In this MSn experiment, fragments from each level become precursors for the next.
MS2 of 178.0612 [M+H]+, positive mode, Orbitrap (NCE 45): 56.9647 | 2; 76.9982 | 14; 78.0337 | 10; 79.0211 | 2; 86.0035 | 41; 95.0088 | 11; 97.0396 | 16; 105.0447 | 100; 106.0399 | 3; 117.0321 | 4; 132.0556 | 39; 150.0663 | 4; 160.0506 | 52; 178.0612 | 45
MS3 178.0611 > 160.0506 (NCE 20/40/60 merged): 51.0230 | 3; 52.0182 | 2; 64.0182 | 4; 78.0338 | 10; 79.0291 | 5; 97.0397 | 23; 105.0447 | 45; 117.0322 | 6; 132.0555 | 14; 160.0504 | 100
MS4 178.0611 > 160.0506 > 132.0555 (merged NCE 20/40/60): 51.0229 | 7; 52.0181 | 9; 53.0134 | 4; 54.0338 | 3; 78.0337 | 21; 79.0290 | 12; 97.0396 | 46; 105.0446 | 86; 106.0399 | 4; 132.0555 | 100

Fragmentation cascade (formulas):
C8H8N3O2+ -(H2O)-> C8H6N3O+ -(CO)-> C7H6N3+
Formula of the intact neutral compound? C8H7N3O2. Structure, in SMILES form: n1c(C)c(C(=O)O)c2ncccn12.
